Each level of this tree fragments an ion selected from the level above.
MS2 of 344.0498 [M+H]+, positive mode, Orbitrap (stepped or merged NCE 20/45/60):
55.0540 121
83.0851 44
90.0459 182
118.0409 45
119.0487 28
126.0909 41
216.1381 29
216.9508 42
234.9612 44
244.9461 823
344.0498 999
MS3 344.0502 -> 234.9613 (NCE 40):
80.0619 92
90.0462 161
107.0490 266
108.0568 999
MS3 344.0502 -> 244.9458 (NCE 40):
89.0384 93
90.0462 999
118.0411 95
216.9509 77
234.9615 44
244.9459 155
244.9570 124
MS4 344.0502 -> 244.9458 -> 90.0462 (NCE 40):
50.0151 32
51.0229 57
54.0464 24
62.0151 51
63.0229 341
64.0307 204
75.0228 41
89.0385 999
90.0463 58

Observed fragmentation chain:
C14H19INO+ -(C6H13N)-> C8H6IO+ -(CIO)-> C7H6+
- Best-fit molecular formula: C14H18INO
- Which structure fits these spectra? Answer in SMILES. C1CC(C)CCN1C(=O)c1ccc(C)c(I)c1
